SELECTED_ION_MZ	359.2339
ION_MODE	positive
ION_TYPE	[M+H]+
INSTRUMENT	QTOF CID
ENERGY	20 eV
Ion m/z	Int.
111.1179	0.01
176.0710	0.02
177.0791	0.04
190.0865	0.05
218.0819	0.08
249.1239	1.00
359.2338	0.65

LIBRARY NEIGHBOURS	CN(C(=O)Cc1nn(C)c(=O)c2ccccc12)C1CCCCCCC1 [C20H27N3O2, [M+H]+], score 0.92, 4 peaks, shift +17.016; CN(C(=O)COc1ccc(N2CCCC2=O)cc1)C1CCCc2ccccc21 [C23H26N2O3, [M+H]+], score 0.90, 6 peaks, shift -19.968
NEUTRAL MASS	358.2256
FORMULA	C21H30N2O3
NAME	N-cyclooctyl-N-methyl-2-[4-(2-oxopyrrolidin-1-yl)phenoxy]acetamide
SMILES	CN(C(=O)COc1ccc(N2CCCC2=O)cc1)C1CCCCCCC1
